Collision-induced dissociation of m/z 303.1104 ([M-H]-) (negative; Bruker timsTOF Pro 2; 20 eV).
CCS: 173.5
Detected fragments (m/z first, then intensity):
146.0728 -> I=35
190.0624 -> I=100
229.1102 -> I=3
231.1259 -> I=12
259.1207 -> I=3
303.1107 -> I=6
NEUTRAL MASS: 304.1172
PRECURSOR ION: C14H15N4O4-
FRAGMENTS: 231.1259 C12H15N4O-, 229.1102 C12H13N4O-, 146.0728 C8H8N3-
FORMULA: C14H16N4O4
RDBE: 9
SMILES: Cc1cc(C(=O)N2CCOCC2C(=O)O)c2cnn(C)c2n1
